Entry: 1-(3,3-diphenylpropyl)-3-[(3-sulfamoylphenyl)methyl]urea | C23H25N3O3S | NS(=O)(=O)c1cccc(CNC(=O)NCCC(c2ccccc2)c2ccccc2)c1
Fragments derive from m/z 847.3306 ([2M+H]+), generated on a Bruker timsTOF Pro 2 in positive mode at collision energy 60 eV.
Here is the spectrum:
91.0542;0.10(C7H7+) 117.0705;0.09(C9H9+) 167.0856;0.08(C13H11+) 170.0269;0.08(C7H8NO2S+) 187.0546;0.05
195.1180;0.05(C15H15+) 212.1443;1.00(C15H18N+)
